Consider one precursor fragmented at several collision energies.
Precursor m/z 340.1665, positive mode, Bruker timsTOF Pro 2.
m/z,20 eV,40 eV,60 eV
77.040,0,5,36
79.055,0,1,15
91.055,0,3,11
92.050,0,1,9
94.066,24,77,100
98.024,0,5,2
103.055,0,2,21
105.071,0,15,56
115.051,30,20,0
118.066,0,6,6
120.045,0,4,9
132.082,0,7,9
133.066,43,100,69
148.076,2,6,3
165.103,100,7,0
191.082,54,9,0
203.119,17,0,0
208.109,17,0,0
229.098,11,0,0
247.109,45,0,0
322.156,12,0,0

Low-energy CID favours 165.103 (C9H13N2O+), whereas high-energy CID favours 94.066 (C6H8N+).
Adduct: [M+H]+
Formula: C19H21N3O3
Smiles: c1cccc(NC(=O)CCNC(=O)NC2c3ccccc3CC2O)c1
